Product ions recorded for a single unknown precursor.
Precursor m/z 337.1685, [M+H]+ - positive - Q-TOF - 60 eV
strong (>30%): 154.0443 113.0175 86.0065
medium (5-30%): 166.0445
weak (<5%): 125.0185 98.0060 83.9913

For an [M+H]+ ion, the uncharged species has mass 337.1685 - 1.0073 = 336.1612 Da.
There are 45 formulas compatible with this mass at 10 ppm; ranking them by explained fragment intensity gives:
C11H25ClN8S +0.2 ppm, 100%
C9H21FN10OS +2.3 ppm, 100%
C16H24N4O2S -2.3 ppm, 100%
C14H23F3N4S +5.0 ppm, 100%
C12H20N10S +5.7 ppm, 100%
Fragment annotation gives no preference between C16H24N4O2S and C12H20N10S; C16H24N4O2S is the formula (-2.3 ppm, RDBE 7).
Identify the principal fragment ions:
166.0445 C7H8N3S+, loss of C9H17NO2
154.0443 C6H8N3S+, loss of C10H17NO2
The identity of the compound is Cc1nn2c(CNC3CCOC4(CCOCC4)C3)c(C)nc2s1, formula C16H24N4O2S.
